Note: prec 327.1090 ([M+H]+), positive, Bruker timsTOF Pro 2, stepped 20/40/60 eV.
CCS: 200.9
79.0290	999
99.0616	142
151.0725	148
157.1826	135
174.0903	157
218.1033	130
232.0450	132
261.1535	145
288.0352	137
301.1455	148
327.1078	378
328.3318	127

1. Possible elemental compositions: C16H14N4O4 (+0.7 ppm), C8H19ClN8O2S (-7.0 ppm), C13H18N4O4S (-9.7 ppm); 64 CHNOPSFCl formulas within 10 ppm
2. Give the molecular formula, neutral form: C16H14N4O4
3. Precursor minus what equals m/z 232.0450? C5H7N2
4. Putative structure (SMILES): CN1C(=O)COC(c2nc(-c3ccco3)no2)C1c1cccnc1
